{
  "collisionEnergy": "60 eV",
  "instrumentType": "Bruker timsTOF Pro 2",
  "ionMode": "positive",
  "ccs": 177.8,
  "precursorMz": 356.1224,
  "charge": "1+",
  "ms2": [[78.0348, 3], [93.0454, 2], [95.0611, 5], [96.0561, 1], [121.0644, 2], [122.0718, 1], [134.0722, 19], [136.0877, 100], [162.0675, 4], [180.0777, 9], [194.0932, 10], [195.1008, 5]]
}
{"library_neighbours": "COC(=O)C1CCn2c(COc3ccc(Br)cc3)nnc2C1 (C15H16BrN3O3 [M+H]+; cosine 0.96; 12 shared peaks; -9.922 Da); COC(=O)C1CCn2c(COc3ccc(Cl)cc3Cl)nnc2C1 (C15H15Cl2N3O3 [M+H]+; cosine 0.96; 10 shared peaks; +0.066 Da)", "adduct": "[M+H]+", "neutral_mass": "355.1144", "formula": "C16H16F3N3O3", "smiles": "COC(=O)C1CCn2c(COc3cccc(C(F)(F)F)c3)nnc2C1"}
